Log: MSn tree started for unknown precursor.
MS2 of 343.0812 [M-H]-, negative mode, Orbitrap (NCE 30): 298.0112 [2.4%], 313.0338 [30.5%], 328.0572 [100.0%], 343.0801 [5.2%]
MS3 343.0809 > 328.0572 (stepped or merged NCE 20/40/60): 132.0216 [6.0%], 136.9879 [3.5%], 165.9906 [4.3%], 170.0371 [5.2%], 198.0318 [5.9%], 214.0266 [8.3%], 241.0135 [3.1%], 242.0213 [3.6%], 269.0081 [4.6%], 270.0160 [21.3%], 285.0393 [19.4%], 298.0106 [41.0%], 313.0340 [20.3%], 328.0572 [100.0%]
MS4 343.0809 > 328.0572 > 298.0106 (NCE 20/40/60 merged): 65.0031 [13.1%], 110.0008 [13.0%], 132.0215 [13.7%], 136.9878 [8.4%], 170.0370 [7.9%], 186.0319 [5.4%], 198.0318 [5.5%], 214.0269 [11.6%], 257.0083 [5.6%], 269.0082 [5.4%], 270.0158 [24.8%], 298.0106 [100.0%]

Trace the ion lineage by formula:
C18H15O7- -(CH3)-> C17H12O7- -(C2H6)-> C15H6O7-
FORMULA: C18H16O7
NP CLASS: Shikimates and Phenylpropanoids > Flavonoids
SMILES: O(C)c1c(OC)cc2oc(-c3ccc(OC)c(O)c3)cc(=O)c2c1O
NAME: Eupatorin
